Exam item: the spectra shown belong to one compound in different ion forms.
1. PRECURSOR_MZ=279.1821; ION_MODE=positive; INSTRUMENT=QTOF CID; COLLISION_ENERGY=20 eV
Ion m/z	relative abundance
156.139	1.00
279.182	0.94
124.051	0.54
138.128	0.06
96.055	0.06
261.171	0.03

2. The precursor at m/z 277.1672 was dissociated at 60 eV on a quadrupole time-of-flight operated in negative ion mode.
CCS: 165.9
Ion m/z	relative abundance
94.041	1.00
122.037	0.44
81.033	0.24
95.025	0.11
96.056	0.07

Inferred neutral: 278.1748 from 279.1821 as [M+H]+; 278.1745 from 277.1672 as [M-H]-
{"formula": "C14H22N4O2", "fragments": "from the [M+H]+ precursor, 261.171 C14H21N4O+; 156.139 C9H18NO+; 138.128 C9H16N+; 124.051 C5H6N3O+; 96.055 C4H6N3+", "name": "1-[(4aR,7aR)-2,2-dimethyl-octahydrocyclopenta[b][1,4]oxazin-4-yl]-3-(4H-1,2,4-triazol-3-yl)propan-1-one", "smiles": "CC1(C)CN(C(=O)CCc2nnc[nH]2)C2CCCC2O1"}
